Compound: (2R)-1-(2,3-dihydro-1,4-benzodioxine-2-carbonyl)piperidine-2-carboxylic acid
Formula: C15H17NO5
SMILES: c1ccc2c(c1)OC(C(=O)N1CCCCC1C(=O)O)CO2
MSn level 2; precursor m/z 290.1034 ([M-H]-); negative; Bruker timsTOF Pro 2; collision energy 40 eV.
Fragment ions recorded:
Mass: 108.021 109.029 128.071 135.045
Relative intensity: 28 100 64 3
ann: [C6H4O2-] [C6H5O2-] [C6H10NO2-] [C8H7O2-]
Collision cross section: 235.5
